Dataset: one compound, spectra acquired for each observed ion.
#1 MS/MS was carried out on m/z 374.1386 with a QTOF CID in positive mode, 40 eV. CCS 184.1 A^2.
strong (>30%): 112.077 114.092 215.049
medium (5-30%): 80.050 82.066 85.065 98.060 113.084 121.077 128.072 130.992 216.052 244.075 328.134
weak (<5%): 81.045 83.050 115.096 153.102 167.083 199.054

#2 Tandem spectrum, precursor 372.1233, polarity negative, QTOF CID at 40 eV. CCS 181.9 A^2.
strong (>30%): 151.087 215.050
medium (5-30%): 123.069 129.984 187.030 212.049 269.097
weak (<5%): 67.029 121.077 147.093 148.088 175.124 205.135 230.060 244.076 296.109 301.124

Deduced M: 373.1313 from 374.1386 as [M+H]+, 373.1306 from 372.1233 as [M-H]-.
FORMULA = C15H23N3O6S
FRAGMENTS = from the [M+H]+ precursor, 215.049 C8H11N2O3S+, 130.992 C3H3N2O2S+, 114.092 C6H12NO+, 112.077 C6H10NO+, 82.066 C5H8N+
SMILES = COCC1(C(=O)O)CCCN1S(=O)(=O)c1cnn(C2CCOCC2)c1
